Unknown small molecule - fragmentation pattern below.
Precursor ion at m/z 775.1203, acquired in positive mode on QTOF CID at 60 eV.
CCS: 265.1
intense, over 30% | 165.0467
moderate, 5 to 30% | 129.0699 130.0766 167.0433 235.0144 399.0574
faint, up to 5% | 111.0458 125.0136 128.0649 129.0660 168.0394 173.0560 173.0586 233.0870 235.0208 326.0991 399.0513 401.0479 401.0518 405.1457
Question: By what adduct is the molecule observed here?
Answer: [2M+Na]+
Question: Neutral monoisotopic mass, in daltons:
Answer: 376.0648
Question: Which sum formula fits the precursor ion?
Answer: C36H34Cl2N4NaO6S2+
Question: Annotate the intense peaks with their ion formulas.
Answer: 165.0467 C10H10Cl+; 130.0766 C10H10+; 129.0699 C10H9+
Question: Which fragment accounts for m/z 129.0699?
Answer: C10H9+
Question: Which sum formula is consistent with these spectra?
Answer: C18H17ClN2O3S
Question: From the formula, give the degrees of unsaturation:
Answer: 11
Question: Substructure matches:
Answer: sulfonamide, benzene ring, aryl chloride
Question: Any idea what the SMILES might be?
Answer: C(NS(=O)(=O)Cc1noc2ccccc12)(c1ccc(Cl)cc1)C1CC1
